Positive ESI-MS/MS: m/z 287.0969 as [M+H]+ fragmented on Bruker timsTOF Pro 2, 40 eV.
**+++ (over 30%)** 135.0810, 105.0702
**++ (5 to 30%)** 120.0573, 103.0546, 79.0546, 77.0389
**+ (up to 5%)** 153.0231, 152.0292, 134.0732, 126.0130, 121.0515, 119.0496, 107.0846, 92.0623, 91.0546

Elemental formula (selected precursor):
C14H15N4OS+
Anyone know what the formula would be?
C14H14N4OS
Q: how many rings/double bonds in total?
10
Which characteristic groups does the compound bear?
methoxy, thioether, benzene ring, pyrimidine
Propose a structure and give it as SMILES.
COc1ccc(CCSc2nc3ncccn3n2)cc1
Substance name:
2-{[2-(4-methoxyphenyl)ethyl]sulfanyl}-[1,2,4]triazolo[1,5-a]pyrimidine
